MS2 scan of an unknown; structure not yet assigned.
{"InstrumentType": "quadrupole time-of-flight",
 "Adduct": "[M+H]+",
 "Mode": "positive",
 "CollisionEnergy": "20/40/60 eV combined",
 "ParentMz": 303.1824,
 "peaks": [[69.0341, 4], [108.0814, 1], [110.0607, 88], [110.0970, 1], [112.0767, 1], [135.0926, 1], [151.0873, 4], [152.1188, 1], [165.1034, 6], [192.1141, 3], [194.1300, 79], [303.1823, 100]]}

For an [M+H]+ ion, the uncharged species has mass 303.1824 - 1.0073 = 302.1751 Da.
Formula: C16H22N4O2, +2.8 ppm, RDBE 8 (one of 17 candidates at 10 ppm).
Key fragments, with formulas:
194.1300 C10H16N3O+, loss of C6H7NO
165.1034 C9H13N2O+, loss of C7H10N2O
151.0873 C8H11N2O+, loss of C8H12N2O
110.0607 C6H8NO+, loss of C10H15N3O
Annotated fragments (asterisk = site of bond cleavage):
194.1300 *N1CC2CCCC2(c2nnc(C)o2)C1
110.0607 *Cc1nc(C)oc1C
We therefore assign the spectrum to Cc1nnc(C23CCCC2CN(Cc2nc(C)oc2C)C3)o1, a compound of formula C16H22N4O2.
